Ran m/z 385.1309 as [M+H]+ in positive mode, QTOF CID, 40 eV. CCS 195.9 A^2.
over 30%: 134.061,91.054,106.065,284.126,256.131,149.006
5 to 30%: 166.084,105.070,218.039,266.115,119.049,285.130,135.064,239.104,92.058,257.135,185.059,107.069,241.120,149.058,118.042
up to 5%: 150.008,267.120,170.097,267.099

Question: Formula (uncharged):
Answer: C17H19F3N4OS
Question: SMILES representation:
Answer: O=C(NC1CCCC(C(F)(F)F)C1)c1ccc(CSc2nnc[nH]2)cc1
